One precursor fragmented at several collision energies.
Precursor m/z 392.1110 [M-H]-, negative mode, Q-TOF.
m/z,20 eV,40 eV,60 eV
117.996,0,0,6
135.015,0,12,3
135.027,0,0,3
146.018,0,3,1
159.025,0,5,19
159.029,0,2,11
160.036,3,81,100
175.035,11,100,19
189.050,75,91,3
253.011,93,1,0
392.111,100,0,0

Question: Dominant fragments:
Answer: 253.011 C10H9N2O2S2-, 175.035 C9H7N2S-
Question: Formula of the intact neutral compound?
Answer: C18H23N3O3S2
Question: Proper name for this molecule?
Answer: N-(2-methylcyclohexyl)-2-[(5-phenyl-1,3,4-thiadiazol-2-yl)methanesulfonyl]acetamide
Question: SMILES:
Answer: CC1CCCCC1NC(=O)CS(=O)(=O)Cc1nnc(-c2ccccc2)s1
